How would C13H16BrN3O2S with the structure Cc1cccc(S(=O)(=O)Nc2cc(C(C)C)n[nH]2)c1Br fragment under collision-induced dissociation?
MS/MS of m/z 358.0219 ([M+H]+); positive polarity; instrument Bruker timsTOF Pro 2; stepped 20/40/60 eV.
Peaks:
80.049 -> I=13
81.057 -> I=7
93.045 -> I=4
110.072 -> I=100
124.087 -> I=34
125.095 -> I=44
145.076 -> I=5
198.103 -> I=11
213.127 -> I=11
216.932 -> I=4
358.022 -> I=71
